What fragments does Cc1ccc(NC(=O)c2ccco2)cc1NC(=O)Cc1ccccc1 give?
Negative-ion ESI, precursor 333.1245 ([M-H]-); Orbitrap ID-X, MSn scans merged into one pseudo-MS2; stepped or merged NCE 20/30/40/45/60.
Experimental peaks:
67.0188 <67> [C4H3O-] 91.0551 <23> [C7H7-] 147.0562 <11> [C8H7N2O-] 173.0356 <25> [C9H5N2O2-] 215.0821 <17> [C12H11N2O2-] 241.0614 <100> [C13H9N2O3-] 265.0977 <25> [C16H13N2O2-] 333.1236 <86> [C20H17N2O3-]
